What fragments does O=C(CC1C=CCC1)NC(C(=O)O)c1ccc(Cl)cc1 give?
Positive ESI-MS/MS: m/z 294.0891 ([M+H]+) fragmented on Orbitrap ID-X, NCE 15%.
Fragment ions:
| m/z | rel. int. | ion |
|---|---|---|
| 67.0542 | 39 | C5H7+ |
| 81.0699 | 6 | C6H9+ |
| 109.0647 | 6 | C7H9O+ |
| 126.0913 | 3 | C7H12NO+ |
| 140.0262 | 14 | C7H7ClN+ |
| 169.0052 | 32 | C8H6ClO2+ |
| 186.0317 | 100 | C8H9ClNO2+ |
| 248.0836 | 5 | C14H15ClNO+ |
| 294.0894 | 31 | C15H17ClNO3+ |
